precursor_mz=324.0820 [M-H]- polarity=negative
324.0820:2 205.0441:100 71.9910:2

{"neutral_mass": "325.0885", "formula": "C17H15N3O2S", "smiles": "COc1ccc(-c2csc(NC(=O)Nc3ccccc3)n2)cc1", "instrument": "Orbitrap ID-X", "collision_energy": "NCE 20%"}
